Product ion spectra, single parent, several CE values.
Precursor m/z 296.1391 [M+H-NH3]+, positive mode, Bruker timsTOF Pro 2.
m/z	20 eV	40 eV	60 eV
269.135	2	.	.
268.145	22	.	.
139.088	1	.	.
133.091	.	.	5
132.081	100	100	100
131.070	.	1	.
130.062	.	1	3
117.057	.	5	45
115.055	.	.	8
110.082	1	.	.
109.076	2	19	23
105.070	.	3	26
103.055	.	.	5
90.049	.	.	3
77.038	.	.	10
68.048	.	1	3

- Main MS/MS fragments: 268.145 C16H18N3O+, 132.081 C9H10N+, 117.057 C8H7N+, 109.076 C6H9N2+, 105.070 C8H9+
- Neutral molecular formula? C17H20N4O2
- Elucidated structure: Cc1n[nH]c(C)c1CC(=O)N1CCc2ccccc2C1C(N)=O
